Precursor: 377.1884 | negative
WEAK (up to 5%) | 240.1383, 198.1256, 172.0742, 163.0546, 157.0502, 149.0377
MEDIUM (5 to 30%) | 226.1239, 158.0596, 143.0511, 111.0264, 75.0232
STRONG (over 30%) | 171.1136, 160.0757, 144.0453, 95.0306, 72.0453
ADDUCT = [M-H]-
NEUTRAL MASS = 378.1955
CANDIDATE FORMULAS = C20H27FN2O4 (+0.5 ppm), C13H24F2N8O3 (+4.6 ppm), C18H24F2N6O (-6.1 ppm), C23H29ClF2 (+8.2 ppm), C17H31FN2O4S (-8.4 ppm); 61 CHNOPSFCl formulas within 10 ppm
FORMULA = C20H27FN2O4
PRECURSOR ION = C20H26FN2O4-
SMILES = CC(=O)N(CC(=O)O)C1CCCN(C(=O)CC(C)c2ccccc2F)CC1
INSTRUMENT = Bruker timsTOF Pro 2
COLLISION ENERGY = 60 eV
CCS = 198.2
